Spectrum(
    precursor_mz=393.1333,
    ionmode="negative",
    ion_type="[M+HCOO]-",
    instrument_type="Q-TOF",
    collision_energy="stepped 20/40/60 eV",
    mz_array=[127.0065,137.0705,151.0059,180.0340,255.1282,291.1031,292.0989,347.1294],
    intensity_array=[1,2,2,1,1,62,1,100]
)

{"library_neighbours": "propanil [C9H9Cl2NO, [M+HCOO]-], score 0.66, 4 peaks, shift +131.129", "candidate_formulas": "C17H21ClN4O2 (-0.6 ppm), C11H22F2N2O8 (+1.9 ppm), C15H25O7P (+3.8 ppm), C10H23F2N4O5P (-6.7 ppm); 82 CHNOPSFCl formulas within 10 ppm", "formula": "C17H21ClN4O2", "fragments": "347.1294 C17H20ClN4O2-; 291.1031 C14H16ClN4O-", "smiles": "CCC(=O)N1CCCCC1C(=O)NCc1cn2cc(Cl)ccc2n1"}
